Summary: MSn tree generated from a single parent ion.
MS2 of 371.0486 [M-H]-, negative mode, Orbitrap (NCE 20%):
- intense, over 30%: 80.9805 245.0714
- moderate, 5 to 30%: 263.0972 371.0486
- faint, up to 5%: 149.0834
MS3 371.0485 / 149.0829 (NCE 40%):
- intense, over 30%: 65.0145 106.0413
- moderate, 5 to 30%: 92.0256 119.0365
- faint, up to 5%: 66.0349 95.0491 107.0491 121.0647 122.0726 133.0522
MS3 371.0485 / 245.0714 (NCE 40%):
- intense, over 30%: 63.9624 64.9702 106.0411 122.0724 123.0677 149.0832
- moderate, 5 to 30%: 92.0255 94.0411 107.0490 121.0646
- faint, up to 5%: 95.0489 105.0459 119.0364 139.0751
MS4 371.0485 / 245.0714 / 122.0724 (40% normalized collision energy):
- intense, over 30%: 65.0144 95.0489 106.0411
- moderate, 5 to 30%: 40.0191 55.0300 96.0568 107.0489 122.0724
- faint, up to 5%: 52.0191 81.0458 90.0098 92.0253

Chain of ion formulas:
C13H15N4O5S2-, minus C6H6O5S2 gives C7H9N4-
C13H15N4O5S2-, minus C5H2O2S gives C8H13N4O3S-, minus C2H5NO3S gives C6H8N3-
1. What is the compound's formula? C13H16N4O5S2
2. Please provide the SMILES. C(COC)n1nnc2c1CCN(S(=O)(=O)c1cc(C(=O)O)cs1)C2
